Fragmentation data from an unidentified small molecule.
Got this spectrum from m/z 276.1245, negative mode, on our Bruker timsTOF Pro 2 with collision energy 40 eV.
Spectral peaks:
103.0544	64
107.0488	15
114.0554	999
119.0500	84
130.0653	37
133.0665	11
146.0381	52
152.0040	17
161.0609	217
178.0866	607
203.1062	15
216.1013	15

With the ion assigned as [M-H]-, the free molecule has mass 276.1245 + 1.0073 = 277.1318.
Even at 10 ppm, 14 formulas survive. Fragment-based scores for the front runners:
C8H19N7O2S -1.1 ppm, 97%
C15H19NO4 +1.3 ppm, 99%
C9H20N5O3P +5.1 ppm, 98%
C8H16FN7O3 +6.9 ppm, 99%
Rather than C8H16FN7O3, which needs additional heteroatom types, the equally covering C15H19NO4 is selected (+1.3 ppm, RDBE 7).
Fragment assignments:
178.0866 C10H12NO2-, loss of C5H6O2
161.0609 C10H9O2-, loss of C5H9NO2
119.0500 C8H7O-, loss of C7H11NO3
114.0554 C5H8NO2-, loss of C10H10O2
103.0544 C8H7-, loss of C7H11NO4
Cleavage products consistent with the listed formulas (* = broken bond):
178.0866 *N(*)C(=O)CCc1cccc(OC)c1
161.0609 *C(=O)CCc1cccc(OC)c1
119.0500 *Cc1cccc(OC)c1
114.0554 *N1CCC(C(=O)O)C1
Everything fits COc1cccc(CCC(=O)N2CCC(C(=O)O)C2)c1, a C15H19NO4 molecule.
